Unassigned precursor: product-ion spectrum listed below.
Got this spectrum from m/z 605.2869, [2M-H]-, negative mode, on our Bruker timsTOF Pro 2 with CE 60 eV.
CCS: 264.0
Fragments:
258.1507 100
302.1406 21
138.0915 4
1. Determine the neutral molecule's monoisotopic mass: 303.1471
2. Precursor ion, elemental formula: C34H41N2O8-
3. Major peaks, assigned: 302.1406 C17H20NO4-; 258.1507 C16H20NO2-; 138.0915 C8H12NO-
4. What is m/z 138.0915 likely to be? C8H12NO-
5. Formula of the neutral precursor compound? C17H21NO4
6. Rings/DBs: 8
7. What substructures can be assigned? carboxylic acid; amide; methoxy; benzene ring
8. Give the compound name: 3-{bicyclo[2.2.1]heptane-1-amido}-5-(methoxymethyl)benzoic acid
9. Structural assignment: COCc1cc(NC(=O)C23CCC(CC2)C3)cc(C(=O)O)c1
